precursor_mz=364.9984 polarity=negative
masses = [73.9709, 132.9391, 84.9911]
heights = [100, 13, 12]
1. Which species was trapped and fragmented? [M-H]-
2. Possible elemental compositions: C14H14ClF2O3PS (-0.3 ppm), C13H10ClF3N2O3S (+1.1 ppm), C14H11N2O6PS (-5.1 ppm), C12H5F2N6O4P (-5.8 ppm), C10H14ClF2O8P (-7.1 ppm); 176 CHNOPSFCl formulas within 10 ppm
3. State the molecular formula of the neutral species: C13H10ClF3N2O3S
4. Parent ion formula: C13H9ClF3N2O3S-
5. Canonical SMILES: CN(Cc1ccc(OC(F)(F)F)cc1)C(=O)c1snc(O)c1Cl
6. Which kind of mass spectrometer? Bruker timsTOF Pro 2
7. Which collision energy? 60 eV
8. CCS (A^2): 180.6
